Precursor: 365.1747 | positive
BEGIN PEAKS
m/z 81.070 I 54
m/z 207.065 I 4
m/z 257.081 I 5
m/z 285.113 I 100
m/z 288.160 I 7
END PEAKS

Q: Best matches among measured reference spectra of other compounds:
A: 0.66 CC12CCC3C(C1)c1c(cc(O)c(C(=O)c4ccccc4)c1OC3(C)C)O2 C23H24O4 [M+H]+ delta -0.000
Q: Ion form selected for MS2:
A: [M+H]+
Q: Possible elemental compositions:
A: C23H24O4 (-0.1 ppm), C14H26FN4O4P (-0.4 ppm), C20H25FO5 (-3.2 ppm); 36 CHNOPSFCl formulas within 5 ppm
Q: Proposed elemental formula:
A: C23H24O4
Q: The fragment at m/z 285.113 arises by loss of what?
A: C6H8
Q: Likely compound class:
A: Benzenoids > Benzene and substituted derivatives > Benzophenones
Q: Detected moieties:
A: ketone, phenol, benzene ring
Q: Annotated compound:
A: Clusiacyclol A
Q: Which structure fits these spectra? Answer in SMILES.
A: CC12CCC3C1C(c1c(cc(O)c(C(=O)c4ccccc4)c1O)O2)C3(C)C
Q: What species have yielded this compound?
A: Clusia multiflora
Q: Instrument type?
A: Orbitrap ID-X
Q: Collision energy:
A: NCE 20%
